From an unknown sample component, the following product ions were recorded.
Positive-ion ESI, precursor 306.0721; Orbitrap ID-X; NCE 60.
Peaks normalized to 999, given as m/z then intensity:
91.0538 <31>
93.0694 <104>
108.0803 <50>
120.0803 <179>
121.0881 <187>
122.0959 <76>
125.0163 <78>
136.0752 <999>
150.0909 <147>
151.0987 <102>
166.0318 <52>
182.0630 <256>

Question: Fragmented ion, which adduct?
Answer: [M+H]+
Question: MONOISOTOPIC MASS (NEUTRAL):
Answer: 305.0657
Question: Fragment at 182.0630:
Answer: C9H12NOS+
Question: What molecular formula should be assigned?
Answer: C14H15N3OS2
Question: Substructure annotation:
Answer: methoxy; thioether; pyridine; thiophene; imidazole
Question: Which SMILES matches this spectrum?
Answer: Cc1c(CSc2nc3sccc3[nH]2)ncc(C)c1OC
